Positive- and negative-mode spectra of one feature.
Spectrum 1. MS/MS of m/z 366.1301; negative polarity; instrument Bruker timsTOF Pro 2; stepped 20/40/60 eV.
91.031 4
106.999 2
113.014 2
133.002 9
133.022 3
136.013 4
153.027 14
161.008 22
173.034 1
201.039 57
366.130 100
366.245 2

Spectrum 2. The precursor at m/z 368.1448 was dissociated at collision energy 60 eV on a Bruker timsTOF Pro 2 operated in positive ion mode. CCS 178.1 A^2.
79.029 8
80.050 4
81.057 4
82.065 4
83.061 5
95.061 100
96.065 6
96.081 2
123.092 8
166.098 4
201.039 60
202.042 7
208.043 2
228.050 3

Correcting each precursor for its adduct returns 367.1374 from 366.1301 as [M-H]-; 367.1375 from 368.1448 as [M+H]+.
{"formula": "C15H16F3N7O", "fragments": "from the [M+H]+ precursor, 201.039 C7H4F3N4+, 166.098 C8H12N3O+, 83.061 C4H7N2+, 80.050 C5H6N+, 79.029 C4H3N2+", "smiles": "Cc1cc(C(=O)NCCCc2cnn(C)c2)n2nc(C(F)(F)F)nc2n1"}
